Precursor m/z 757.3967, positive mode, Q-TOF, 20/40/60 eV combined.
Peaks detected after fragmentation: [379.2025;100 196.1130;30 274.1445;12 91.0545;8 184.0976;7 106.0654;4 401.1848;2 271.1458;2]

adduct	[2M+H]+
neutral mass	378.1943
formula	C23H26N2O3
fragments	379.2025 C23H27N2O3+; 274.1445 C16H20NO3+; 196.1130 C14H14N+; 184.0976 C9H14NO3+; 91.0545 C7H7+
diagnostic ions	91.0545 = benzyl/tropylium
rdbe	12
name	4-[4-(benzyloxy)piperidine-1-carbonyl]-1-phenylpyrrolidin-2-one
smiles	O=C(C1CC(=O)N(c2ccccc2)C1)N1CCC(OCc2ccccc2)CC1
